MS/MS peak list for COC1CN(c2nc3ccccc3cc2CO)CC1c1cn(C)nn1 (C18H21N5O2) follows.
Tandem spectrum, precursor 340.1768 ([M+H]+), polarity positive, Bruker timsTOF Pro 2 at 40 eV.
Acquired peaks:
**high (>30%)** 94.0659; 142.0662 [C10H8N+]; 181.0778 [C12H9N2+]; 183.0927 [C12H11N2+]; 215.1187 [C13H15N2O+]; 219.0930 [C15H11N2+]; 220.0987 [C15H12N2+]; 221.1077 [C15H13N2+]; 231.0932; 247.1108; 248.1183; 262.1350
CCS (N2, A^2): 178.6
